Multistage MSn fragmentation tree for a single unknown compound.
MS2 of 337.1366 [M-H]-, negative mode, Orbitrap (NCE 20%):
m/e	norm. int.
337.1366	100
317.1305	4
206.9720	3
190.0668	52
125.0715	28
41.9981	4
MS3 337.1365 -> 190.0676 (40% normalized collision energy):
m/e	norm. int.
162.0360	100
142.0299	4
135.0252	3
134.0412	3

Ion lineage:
C17H19F2N2O3- -(C6H10FNO2)-> C11H9FNO-
formula: C17H20F2N2O3
smiles: NC(=O)C1(O)CCN(C(=O)C2(c3ccc(F)cc3F)CCC2)CC1
